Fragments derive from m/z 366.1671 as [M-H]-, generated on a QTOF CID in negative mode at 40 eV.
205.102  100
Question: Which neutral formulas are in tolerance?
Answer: C15H27F2N3O3S (+0.7 ppm), C16H28F2NO4P (+5.4 ppm), C13H21N9O4 (+7.4 ppm), C17H26ClN5O2 (-8.5 ppm), C10H25F4N7OS (-9.2 ppm); 56 CHNOPSFCl formulas within 10 ppm
Question: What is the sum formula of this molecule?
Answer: C15H27F2N3O3S
Question: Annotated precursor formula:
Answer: C15H26F2N3O3S-
Question: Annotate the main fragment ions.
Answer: 205.102 C8H17N2O2S-
Question: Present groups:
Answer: sulfonamide; urea; piperidine
Question: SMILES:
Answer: CS(=O)(=O)NCCC1CCCCN1C(=O)NC1CCC(F)(F)CC1
Question: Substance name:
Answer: N-(4,4-difluorocyclohexyl)-2-(2-methanesulfonamidoethyl)piperidine-1-carboxamide
